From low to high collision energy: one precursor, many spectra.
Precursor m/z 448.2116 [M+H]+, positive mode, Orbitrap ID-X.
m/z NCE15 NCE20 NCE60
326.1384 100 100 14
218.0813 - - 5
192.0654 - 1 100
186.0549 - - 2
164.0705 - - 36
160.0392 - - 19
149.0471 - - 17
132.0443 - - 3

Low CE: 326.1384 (C19H20NO4+) most intense. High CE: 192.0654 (C10H10NO3+) most intense.
Fragments	326.1384 C19H20NO4+; 192.0654 C10H10NO3+; 164.0705 C9H10NO2+; 160.0392 C9H6NO2+; 149.0471 C8H7NO2+
Formula	C27H29NO5
Smiles	CCOc1ccc(C2C(C(=O)OC)=C(C)NC3=C2C(=O)CC(c2ccc(OC)cc2)C3)cc1
